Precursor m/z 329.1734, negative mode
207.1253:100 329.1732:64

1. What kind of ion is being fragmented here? [M-H]-
2. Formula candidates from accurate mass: C16H22N6O2 (+0.8 ppm), C11H23ClN10 (+3.4 ppm), C18H31ClOS (+6.9 ppm), C24H23F (+7.0 ppm), C9H27N6O5P (+7.9 ppm); 34 CHNOPSFCl formulas within 10 ppm
3. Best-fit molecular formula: C16H22N6O2
4. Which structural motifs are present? amide; pyrrolidine; pyrazole; pyrimidine
5. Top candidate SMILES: CN(C)c1nc(O)cc(C2CCN(C(=O)Cc3cnn(C)c3)C2)n1
6. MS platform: Bruker timsTOF Pro 2
7. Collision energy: 20 eV
8. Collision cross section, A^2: 189.3
